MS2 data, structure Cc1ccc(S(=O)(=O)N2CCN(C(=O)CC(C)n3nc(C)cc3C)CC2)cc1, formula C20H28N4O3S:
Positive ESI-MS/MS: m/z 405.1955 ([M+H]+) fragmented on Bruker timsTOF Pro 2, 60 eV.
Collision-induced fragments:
>30%:
91.0546 [C7H7+],97.0765 [C5H9N2+],123.0921 [C7H11N2+]
5-30%:
85.0762 [C4H9N2+],165.1028 [C9H13N2O+],241.1012
<5%:
69.0342 [C4H5O+],86.0843 [C4H10N2+],155.0168 [C7H7O2S+]
CCS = 192.0
